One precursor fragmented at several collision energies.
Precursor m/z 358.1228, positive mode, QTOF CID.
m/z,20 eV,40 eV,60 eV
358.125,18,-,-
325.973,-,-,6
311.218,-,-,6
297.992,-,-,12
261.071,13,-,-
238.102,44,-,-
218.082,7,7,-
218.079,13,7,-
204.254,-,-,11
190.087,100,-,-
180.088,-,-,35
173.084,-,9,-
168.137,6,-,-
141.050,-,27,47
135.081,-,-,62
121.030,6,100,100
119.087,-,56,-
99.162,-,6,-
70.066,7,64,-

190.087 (C11H12NO2+) is most intense at low collision energy but is overtaken by 121.030 (C7H5O2+) at high collision energy.
ADDUCT	[M+H]+
FRAGMENTS	238.102 C11H16N3OS+; 218.079 C12H12NO3+; 190.087 C11H12NO2+; 180.088 C9H12N2O2+; 121.030 C7H5O2+; 70.066 C4H8N+
FORMULA	C18H19N3O3S
SMILES	O=C(Nc1nc(C2CC2)cs1)C1CCCN1C(=O)c1ccccc1O
NAME	N-(4-cyclopropyl-1,3-thiazol-2-yl)-1-(2-hydroxybenzoyl)pyrrolidine-2-carboxamide
